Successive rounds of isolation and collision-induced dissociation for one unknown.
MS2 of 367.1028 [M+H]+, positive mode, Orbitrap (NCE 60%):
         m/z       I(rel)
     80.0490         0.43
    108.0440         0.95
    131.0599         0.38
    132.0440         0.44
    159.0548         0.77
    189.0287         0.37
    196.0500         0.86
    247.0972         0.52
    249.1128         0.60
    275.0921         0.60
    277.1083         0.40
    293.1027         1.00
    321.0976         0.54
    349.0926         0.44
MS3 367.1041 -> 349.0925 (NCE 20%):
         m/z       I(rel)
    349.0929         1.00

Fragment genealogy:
C18H15N4O5+ -(H2O)-> C18H13N4O4+
1. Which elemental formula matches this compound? C18H14N4O5
2. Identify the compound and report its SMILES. O=C(O)c1ccc(Nc2nccc(Nc3ccc(O)c(C(=O)O)c3)n2)cc1
3. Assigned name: 5-))2-(4-Carboxyanilino)pyrimidin-4-yl(amino(-2-hydroxybenzoic acid
